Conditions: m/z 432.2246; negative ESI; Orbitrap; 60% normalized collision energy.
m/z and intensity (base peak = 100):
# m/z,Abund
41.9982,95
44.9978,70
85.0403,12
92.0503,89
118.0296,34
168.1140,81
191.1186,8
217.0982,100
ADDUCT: [M+HCOO]-
NEUTRAL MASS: 387.2270
CANDIDATE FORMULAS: C18H31F2N5S (-1.1 ppm), C20H29N5O3 (-1.7 ppm), C19H33NO7 (+1.8 ppm), C20H32ClF2N3 (+2.9 ppm), C13H35ClN7O2P (-3.7 ppm); 24 CHNOPSFCl formulas within 5 ppm
FORMULA: C20H29N5O3
FRAGMENTS: 217.0982 C12H13N2O2-; 92.0503 C6H6N-; 41.9982 CNO-
DIAGNOSTIC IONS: 41.9982 = cyanate
SMILES: CC(C)(C)NC(=O)c1cccc(NC(=O)N2CCC(N3CCNC3=O)CC2)c1
